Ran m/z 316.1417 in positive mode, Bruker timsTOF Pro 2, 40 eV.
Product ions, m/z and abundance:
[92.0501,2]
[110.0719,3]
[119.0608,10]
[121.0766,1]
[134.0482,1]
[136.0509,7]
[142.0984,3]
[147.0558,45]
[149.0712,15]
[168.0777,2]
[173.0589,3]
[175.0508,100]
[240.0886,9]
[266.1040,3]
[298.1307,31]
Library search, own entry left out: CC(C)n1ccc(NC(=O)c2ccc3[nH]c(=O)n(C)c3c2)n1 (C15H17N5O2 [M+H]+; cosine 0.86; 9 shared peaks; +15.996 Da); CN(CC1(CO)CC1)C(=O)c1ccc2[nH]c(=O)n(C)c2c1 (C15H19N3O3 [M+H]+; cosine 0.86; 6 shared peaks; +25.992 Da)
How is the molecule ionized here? [M+H]+
Mass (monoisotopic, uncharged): 315.1331
Possible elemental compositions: C14H22ClN3O3 (-1.7 ppm), C15H17N5O3 (+4.1 ppm), C14H21NO7 (+8.3 ppm), C12H23F2NO4S (+9.0 ppm); 36 CHNOPSFCl formulas within 10 ppm
Proposed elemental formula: C15H17N5O3
Note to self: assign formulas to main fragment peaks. 298.1307 C15H16N5O2+, 175.0508 C9H7N2O2+, 149.0712 C8H9N2O+, 147.0558 C8H7N2O+, 119.0608 C7H7N2+
In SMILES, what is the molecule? COCCn1ccc(NC(=O)c2ccc3c(c2)[nH]c(=O)n3C)n1
What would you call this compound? N-[1-(2-methoxyethyl)-1H-pyrazol-3-yl]-1-methyl-2-oxo-2,3-dihydro-1H-1,3-benzodiazole-5-carboxamide
